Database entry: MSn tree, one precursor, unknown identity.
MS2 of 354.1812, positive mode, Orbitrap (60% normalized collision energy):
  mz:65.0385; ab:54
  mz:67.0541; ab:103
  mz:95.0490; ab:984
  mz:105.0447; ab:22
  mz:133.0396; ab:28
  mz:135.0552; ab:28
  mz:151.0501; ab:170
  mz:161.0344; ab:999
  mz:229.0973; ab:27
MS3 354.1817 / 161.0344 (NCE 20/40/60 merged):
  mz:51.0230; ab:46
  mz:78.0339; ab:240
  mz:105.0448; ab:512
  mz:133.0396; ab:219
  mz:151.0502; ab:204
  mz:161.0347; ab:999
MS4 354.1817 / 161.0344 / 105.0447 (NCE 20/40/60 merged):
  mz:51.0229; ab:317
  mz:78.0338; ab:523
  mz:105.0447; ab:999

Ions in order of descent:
C20H24N3O3+, minus C12H19NO gives C8H5N2O2+, minus C2O2 gives C6H5N2+
Adduct	[M+H]+
Formula	C20H23N3O3
Smiles	Cc1ccoc1CN(C)C(=O)c1ccc2c(c1)[nH]c(=O)n2C1CCCC1
